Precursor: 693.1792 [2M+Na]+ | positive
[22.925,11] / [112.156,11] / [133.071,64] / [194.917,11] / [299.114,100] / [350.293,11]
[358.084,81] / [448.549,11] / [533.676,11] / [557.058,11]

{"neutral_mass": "335.0940", "formula": "C15H17N3O4S", "precursor_ion": "C30H34N6NaO8S2+", "instrument": "Bruker timsTOF Pro 2", "collision_energy": "60 eV", "ccs": "256.7"}
